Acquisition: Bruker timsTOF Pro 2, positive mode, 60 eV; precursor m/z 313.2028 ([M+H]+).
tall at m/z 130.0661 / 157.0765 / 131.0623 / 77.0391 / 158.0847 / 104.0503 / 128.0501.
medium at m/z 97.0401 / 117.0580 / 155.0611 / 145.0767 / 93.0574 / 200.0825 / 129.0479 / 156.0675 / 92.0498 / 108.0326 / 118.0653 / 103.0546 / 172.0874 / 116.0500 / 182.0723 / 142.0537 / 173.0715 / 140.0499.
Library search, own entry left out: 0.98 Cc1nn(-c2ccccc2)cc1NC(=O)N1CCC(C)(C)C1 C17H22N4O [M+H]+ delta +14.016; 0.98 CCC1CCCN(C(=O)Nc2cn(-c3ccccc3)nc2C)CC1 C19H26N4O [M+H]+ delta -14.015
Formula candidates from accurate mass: C10H26ClFN8 (+0.7 ppm), C18H24N4O (+1.6 ppm), C14H29FO6 (+2.3 ppm), C15H30F2O2S (+6.6 ppm), C15H28N4OS (-9.2 ppm); 20 CHNOPSFCl formulas within 10 ppm
From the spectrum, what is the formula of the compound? C18H24N4O
Number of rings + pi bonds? 9
Connectivity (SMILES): Cc1nn(-c2ccccc2)cc1NC(=O)N1CCCCC(C)C1
